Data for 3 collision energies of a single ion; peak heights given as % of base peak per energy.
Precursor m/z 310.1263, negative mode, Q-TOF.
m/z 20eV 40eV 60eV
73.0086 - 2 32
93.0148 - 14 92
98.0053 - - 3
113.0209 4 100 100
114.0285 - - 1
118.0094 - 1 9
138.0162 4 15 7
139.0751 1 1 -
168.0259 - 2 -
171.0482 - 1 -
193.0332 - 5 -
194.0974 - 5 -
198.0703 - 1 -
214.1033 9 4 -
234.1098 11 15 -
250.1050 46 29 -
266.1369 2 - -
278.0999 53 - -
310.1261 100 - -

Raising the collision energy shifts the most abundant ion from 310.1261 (C16H18F2NO3-) to 113.0209 (C6H3F2-).
What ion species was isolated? [M-H]-. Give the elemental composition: C16H19F2NO3. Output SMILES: COC(=O)C1(NC(=O)c2ccc(F)c(F)c2)CCC(C)CC1.
